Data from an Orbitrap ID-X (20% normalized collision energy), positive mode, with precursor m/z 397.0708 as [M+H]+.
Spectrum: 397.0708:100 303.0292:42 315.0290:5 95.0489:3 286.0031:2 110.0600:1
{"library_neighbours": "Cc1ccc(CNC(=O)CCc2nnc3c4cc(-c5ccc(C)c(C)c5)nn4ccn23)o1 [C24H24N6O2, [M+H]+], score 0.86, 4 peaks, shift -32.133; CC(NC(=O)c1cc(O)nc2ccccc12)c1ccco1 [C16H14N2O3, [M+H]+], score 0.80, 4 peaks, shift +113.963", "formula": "C17H20N2O3S3", "rdbe": "9", "smiles": "Cc1ccc(CNS(=O)(=O)c2cc(-c3nc(C(C)(C)C)cs3)cs2)o1"}
